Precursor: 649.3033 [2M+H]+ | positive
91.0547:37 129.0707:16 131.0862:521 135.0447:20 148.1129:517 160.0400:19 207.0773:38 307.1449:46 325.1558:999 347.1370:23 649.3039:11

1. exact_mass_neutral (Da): 324.1474
2. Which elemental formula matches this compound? C19H20N2O3
3. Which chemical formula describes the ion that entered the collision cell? C38H41N4O6+
4. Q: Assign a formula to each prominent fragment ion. 325.1558 C19H21N2O3+, 307.1449 C19H19N2O2+, 207.0773 C10H11N2O3+, 148.1129 C10H14N+, 131.0862 C10H11+, 91.0547 C7H7+
5. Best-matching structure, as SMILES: O=C(NCc1cccc(C(=O)O)c1)NCC1CC1c1ccccc1
6. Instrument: Bruker timsTOF Pro 2
7. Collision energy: stepped 20/40/60 eV
8. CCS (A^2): 239.7
